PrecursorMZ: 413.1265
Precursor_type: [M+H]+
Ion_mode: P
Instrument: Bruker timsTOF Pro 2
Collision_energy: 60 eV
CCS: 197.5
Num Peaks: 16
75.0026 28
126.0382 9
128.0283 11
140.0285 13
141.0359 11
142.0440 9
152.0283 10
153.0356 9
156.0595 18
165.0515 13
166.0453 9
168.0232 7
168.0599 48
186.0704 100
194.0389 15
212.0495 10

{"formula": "C18H19F3N4O2S", "smiles": "C1CC(c2nnc(NC(=O)NC3(c4ccc(C(F)(F)F)cc4)CC3)s2)CCO1"}
